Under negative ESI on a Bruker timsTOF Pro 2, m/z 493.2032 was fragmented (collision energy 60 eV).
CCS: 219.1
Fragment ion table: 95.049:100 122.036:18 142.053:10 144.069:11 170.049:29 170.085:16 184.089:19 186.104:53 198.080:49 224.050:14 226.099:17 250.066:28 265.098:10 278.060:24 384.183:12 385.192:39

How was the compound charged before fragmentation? [M-H]-. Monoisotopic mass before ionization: 494.2100. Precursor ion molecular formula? C25H29N6O3S-. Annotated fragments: 384.183 C23H22N5O-; 278.060 C12H12N3O3S-; 250.066 C11H12N3O2S-; 226.099 C13H12N3O-; 224.050 C9H10N3O2S-; 186.104 C11H12N3-; 184.089 C11H10N3-; 122.036 C5H4N3O-. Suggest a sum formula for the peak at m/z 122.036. C5H4N3O-. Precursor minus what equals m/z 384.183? C2H7NO2S. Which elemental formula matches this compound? C25H30N6O3S. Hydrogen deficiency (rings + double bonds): 14. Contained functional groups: amide, sulfonamide, benzene ring, imidazole, pyrazole. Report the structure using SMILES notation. CCn1c(CCC(=O)Nc2cc(C)nn2Cc2ccccc2)nc2cc(S(=O)(=O)N(C)C)ccc21.
